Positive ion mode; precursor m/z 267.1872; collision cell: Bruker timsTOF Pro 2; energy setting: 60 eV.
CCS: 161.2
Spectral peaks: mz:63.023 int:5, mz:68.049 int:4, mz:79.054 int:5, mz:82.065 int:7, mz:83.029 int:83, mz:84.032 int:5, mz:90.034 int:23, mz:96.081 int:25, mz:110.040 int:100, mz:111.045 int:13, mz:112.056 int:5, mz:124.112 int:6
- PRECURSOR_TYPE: [M+H]+
- So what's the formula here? C15H23FN2O
- Top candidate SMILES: c1c(F)cncc1CN1CCCC(CO)(C(C)C)C1
